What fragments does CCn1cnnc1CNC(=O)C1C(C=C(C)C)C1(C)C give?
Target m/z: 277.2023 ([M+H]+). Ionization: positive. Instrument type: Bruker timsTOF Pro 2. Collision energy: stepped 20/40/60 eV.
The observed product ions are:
  70.040 / 11 [C2H4N3+]
  81.070 / 26 [C6H9+]
  98.072 / 29 [C4H8N3+]
  110.072 / 12 [C5H8N3+]
  123.118 / 40 [C9H15+]
  127.099 / 100 [C5H11N4+]
  151.113 / 23 [C10H15O+]
  277.202 / 16 [C15H25N4O+]
CCS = 176.9
